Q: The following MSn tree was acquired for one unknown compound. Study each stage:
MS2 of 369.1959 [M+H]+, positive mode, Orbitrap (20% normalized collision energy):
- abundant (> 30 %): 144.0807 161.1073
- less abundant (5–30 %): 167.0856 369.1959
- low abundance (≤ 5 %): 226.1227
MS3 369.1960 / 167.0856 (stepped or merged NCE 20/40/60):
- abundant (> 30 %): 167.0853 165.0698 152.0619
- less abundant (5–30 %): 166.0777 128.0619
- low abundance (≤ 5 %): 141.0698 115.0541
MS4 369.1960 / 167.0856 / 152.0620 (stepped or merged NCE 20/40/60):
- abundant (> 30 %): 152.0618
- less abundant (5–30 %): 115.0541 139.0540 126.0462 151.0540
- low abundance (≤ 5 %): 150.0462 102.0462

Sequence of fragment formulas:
C25H25N2O+, minus C12H14N2O gives C13H11+, minus CH3 gives C12H8+
Provide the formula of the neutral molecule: C25H24N2O. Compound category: Benzene and substituted derivatives / Diphenylmethanes. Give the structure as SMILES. O=C(CC(c1ccccc1)c1ccccc1)NCCc1c[nH]c2ccccc12.
